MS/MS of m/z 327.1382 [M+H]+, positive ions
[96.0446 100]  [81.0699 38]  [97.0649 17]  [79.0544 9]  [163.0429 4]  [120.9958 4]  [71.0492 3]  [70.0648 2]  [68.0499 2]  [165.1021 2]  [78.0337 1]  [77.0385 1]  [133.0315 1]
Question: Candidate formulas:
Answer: C8H19F5N6S (-0.9 ppm), C15H22N2O4S (+2.7 ppm), C8H14F4N10 (-9.1 ppm); 54 CHNOPSFCl formulas within 10 ppm
Question: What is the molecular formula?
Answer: C15H22N2O4S
Question: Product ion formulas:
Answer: 97.0649 C6H9O+; 96.0446 C5H6NO+; 81.0699 C6H9+
Question: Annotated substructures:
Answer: sulfonamide, pyridine, pyrrolidine
Question: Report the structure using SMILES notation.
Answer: O=S(=O)(CCC1CCCO1)N1CCC(Oc2cccnc2)C1
Question: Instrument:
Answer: Bruker timsTOF Pro 2
Question: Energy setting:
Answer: 40 eV
Question: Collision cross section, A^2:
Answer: 174.9
